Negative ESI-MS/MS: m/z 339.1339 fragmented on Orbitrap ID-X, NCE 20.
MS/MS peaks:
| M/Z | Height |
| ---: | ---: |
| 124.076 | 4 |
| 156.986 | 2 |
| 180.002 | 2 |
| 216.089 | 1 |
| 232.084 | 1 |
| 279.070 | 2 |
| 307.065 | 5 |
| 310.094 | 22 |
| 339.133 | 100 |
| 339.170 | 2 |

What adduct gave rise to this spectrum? [M-H]-. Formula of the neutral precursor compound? C19H20N2O4. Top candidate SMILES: CCOc1ccc(-c2n[nH]c(C)c2Oc2cccc(OC)c2)c(O)c1.
